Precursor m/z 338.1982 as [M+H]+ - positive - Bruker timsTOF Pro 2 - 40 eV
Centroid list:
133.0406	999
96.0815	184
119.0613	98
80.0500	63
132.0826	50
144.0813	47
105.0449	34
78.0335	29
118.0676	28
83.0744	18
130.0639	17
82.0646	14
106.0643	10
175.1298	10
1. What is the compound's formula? C19H23N5O
2. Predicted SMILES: CN(CC1CCN(C)C1c1cccnc1)C(=O)c1cc(C#N)cn1C
3. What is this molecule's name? 4-cyano-N,1-dimethyl-N-{[(2R,3S)-1-methyl-2-(pyridin-3-yl)pyrrolidin-3-yl]methyl}-1H-pyrrole-2-carboxamide
